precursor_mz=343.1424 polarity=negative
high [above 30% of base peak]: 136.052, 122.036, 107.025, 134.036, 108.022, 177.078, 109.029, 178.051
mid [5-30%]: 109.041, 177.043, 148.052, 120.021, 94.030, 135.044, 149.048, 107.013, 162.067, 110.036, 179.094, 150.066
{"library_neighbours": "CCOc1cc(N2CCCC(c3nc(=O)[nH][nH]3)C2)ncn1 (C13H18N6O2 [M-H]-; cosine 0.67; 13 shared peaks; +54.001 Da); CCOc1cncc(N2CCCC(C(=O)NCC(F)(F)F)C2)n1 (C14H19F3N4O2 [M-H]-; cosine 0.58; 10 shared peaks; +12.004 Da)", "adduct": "[M-H]-", "candidate_formulas": "C17H20N4O4 (+3.5 ppm), C9H25ClN8O2S (-3.8 ppm), C12H26FN2O6P (-4.6 ppm), C12H26F2N4OS2 (-5.6 ppm), C10H17FN10O3 (+8.0 ppm); 62 CHNOPSFCl formulas within 10 ppm", "formula": "C17H20N4O4", "precursor_ion": "C17H19N4O4-", "fragments": "134.036 C6H4N3O-, 122.036 C5H4N3O-, 109.041 C5H5N2O-, 108.022 C4H2N3O-, 107.025 C5H3N2O-", "groups": "amide, methoxy, benzene ring, piperazine, pyrimidine", "smiles": "COc1cccc(C(=O)N2CCN(c3cc(O)ncn3)CC2)c1OC", "name": "6-[4-(2,3-dimethoxybenzoyl)piperazin-1-yl]pyrimidin-4-ol", "instrument": "Bruker timsTOF Pro 2", "collision_energy": "60 eV", "ccs": "192.4"}
